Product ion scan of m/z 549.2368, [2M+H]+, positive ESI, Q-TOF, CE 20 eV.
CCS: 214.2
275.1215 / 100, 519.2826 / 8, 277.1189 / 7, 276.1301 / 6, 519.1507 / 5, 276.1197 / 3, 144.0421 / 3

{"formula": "C15H18N2OS", "precursor_ion": "C30H37N4O2S2+", "smiles": "CC1SCCN(C(=O)c2cccc3cc[nH]c23)C1C"}
